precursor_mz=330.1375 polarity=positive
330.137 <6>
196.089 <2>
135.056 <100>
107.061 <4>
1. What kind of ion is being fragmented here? [M+H]+
2. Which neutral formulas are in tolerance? C14H21FN3O3P (-0.7 ppm), C18H20ClN3O (+2.2 ppm), C13H26ClFNO3P (-6.3 ppm), C12H25Cl2N3O3 (+8.9 ppm), C10H21F2N5O3S (-9.4 ppm); 44 CHNOPSFCl formulas within 10 ppm
3. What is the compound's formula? C18H20ClN3O
4. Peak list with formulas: 135.056 C7H7N2O+, 107.061 C6H7N2+
5. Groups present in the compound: amide; benzene ring; piperidine; pyrimidine; aryl chloride
6. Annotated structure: O=C(CCc1ncccn1)N1CCC(c2ccc(Cl)cc2)CC1
7. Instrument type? Bruker timsTOF Pro 2
8. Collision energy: 20 eV
9. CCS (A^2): 184.4
